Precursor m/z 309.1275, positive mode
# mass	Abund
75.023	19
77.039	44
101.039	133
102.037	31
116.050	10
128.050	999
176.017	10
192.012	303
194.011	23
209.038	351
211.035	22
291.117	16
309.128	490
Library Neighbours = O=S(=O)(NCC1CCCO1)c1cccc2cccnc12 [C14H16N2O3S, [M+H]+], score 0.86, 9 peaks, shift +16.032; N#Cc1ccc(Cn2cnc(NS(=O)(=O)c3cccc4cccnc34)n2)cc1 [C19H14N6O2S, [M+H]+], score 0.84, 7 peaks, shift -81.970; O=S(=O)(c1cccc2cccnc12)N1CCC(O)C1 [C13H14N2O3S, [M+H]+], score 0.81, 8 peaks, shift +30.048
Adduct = [M+H]+
Formula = C15H20N2O3S
Diagnostic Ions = 77.039 = phenyl
Rdbe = 7
Groups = alcohol; sulfonamide; benzene ring; pyridine
Smiles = CC(C)CC(CO)NS(=O)(=O)c1cccc2cccnc12
Instrument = Bruker timsTOF Pro 2
Collision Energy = 20/40/60 eV combined
Ccs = 168.3
